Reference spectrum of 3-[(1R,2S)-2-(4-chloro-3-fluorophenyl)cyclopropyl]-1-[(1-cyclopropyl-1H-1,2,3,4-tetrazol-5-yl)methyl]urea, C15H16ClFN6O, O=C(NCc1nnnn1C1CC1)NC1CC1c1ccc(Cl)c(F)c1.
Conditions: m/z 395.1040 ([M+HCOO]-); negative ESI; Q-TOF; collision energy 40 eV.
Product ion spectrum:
m/z 81.0458 (655); m/z 108.0194 (105); m/z 128.9908 (695); m/z 148.0556 (332); m/z 164.0562 (217); m/z 182.0173 (544); m/z 184.0335 (1000); m/z 210.0119 (244)
